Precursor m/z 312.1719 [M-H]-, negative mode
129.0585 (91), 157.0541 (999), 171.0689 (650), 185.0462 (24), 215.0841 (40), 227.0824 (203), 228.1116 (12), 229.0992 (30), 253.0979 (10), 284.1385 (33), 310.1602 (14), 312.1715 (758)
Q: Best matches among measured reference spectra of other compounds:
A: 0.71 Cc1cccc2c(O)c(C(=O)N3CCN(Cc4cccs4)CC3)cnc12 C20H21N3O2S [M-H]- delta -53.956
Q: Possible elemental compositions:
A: C18H23N3O2 (+0.5 ppm), C11H23N9S (-1.7 ppm), C12H25F2N3O4 (-6.8 ppm), C14H29ClFNO3 (-9.0 ppm); 26 CHNOPSFCl formulas within 10 ppm
Q: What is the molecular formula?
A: C18H23N3O2
Q: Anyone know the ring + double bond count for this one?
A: 9
Q: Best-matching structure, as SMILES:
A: Cc1cccc2c(O)c(C(=O)N(C)CC3CCCN3C)cnc12
Q: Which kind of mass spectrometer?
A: Bruker timsTOF Pro 2
Q: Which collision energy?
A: 40 eV
Q: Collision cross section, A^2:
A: 179.5
